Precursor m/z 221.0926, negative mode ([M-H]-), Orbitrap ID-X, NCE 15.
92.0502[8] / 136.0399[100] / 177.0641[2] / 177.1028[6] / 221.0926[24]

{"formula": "C11H14N2O3", "precursor_ion": "C11H13N2O3-", "fragments": "177.1028 C10H13N2O-, 136.0399 C7H6NO2-, 92.0502 C6H6N-", "rdbe": "6", "groups": "carboxylic acid, urea, benzene ring", "smiles": "c1c(NC(=O)NC(C)C)cccc1C(=O)O"}
